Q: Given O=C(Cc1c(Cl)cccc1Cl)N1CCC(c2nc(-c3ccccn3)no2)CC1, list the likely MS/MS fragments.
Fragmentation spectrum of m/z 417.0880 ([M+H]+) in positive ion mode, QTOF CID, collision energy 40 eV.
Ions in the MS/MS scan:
#m/z	相対強度 (%)
82.0657	3.7
84.0815	11.8
94.0660	2.5
105.0456	3.2
112.0767	25.4
120.0568	28.2
132.0566	2.1
158.9772	84.2
198.1031	3.2
214.1218	2.4
231.1249	100.0
399.0768	2.0
417.0895	9.9
Ion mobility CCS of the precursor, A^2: 181.3
